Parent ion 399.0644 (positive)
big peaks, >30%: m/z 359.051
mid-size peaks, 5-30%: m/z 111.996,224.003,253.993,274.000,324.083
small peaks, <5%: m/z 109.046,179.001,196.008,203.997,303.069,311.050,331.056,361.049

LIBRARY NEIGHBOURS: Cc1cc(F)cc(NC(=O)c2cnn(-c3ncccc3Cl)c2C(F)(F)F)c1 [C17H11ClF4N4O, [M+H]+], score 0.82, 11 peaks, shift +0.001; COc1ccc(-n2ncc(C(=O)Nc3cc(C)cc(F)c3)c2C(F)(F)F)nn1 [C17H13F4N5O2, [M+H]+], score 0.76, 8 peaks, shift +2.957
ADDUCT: [M+H]+
FORMULA: C17H11ClF4N4O
PRECURSOR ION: C17H12ClF4N4O+
SMILES: FC(F)(F)c1c(C(=O)Nc2cc(C)ccc2F)cnn1-c1ncccc1Cl
INSTRUMENT: Bruker timsTOF Pro 2
COLLISION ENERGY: 40 eV
CCS: 183.3
